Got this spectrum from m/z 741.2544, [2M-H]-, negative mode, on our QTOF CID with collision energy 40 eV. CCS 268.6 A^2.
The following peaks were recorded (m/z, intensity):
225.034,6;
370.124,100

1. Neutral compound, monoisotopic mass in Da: 371.1304
2. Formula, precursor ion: C38H41N6O6S2-
3. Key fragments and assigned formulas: 225.034 C9H9N2O3S-
4. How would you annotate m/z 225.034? C9H9N2O3S-
5. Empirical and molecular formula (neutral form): C19H21N3O3S
6. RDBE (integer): 11
7. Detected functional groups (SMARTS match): amide, sulfonamide, benzene ring, indole
8. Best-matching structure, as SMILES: CCn1c(C(=O)NC(C)c2ccc(S(N)(=O)=O)cc2)cc2ccccc21
